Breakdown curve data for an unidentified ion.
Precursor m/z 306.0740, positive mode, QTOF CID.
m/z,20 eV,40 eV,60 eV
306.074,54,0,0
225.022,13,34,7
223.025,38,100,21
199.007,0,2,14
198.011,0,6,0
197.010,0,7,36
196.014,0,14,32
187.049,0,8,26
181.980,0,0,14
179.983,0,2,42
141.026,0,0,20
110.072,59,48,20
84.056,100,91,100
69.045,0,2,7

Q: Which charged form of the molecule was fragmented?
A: [M+H]+
Q: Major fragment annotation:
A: 223.025 C8H7ClF3N2+; 197.010 C6H5ClF3N2+; 187.049 C8H6F3N2+; 179.983 C6H2ClF3N+; 141.026 C6H3F2N2+; 110.072 C5H8N3+; 84.056 C3H6N3+
Q: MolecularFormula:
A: C11H11ClF3N5
Q: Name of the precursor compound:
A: 3-chloro-N-[1-(4-methyl-4H-1,2,4-triazol-3-yl)ethyl]-5-(trifluoromethyl)pyridin-2-amine
Q: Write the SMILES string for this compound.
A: CC(Nc1ncc(C(F)(F)F)cc1Cl)c1nncn1C
